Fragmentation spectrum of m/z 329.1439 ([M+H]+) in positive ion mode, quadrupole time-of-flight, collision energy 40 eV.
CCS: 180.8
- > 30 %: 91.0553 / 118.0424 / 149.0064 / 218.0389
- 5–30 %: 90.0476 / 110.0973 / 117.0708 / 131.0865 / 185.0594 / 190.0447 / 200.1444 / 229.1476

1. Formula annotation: C17H20N4OS
2. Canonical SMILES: O=C(c1ccc(CSc2nnc[nH]2)cc1)N1CCCC1C1CC1
